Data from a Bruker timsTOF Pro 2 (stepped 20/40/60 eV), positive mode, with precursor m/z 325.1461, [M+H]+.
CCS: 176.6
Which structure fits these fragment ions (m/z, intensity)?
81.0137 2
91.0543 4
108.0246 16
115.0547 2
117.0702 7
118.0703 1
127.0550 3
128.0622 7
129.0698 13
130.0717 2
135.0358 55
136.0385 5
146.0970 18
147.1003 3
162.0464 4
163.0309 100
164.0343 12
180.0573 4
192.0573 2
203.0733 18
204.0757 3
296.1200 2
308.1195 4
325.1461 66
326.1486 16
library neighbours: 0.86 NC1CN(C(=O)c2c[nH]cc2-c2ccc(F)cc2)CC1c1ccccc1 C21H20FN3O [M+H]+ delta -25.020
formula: C18H17FN4O
diagnostic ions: 91.0543 = benzyl/tropylium
name: (3S,4R)-1-(6-fluoro-1H-1,3-benzodiazole-4-carbonyl)-4-phenylpyrrolidin-3-amine
smiles: NC1CN(C(=O)c2cc(F)cc3[nH]cnc23)CC1c1ccccc1
